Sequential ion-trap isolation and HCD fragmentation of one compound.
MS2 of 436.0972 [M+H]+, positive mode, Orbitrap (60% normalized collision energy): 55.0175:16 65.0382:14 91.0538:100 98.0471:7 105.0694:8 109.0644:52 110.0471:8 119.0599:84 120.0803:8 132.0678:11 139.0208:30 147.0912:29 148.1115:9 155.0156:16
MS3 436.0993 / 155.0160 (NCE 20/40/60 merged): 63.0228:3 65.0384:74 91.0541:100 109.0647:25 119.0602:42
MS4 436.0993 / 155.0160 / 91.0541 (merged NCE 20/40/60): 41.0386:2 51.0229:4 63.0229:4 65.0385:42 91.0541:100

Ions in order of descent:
C19H22N3O5S2+, minus C12H15N3O3S gives C7H7O2S+, minus O2S gives C7H7+
1. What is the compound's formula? C19H21N3O5S2
2. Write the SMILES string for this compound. Cc1ccc(S(=O)(=O)Cc2noc(CCNS(=O)(=O)c3ccc(C)cc3)n2)cc1
3. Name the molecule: 4-METHYL-N-(2-{3-[(4-METHYLBENZENESULFONYL)METHYL]-1,2,4-OXADIAZOL-5-YL}ETHYL)BENZENE-1-SULFONAMIDE
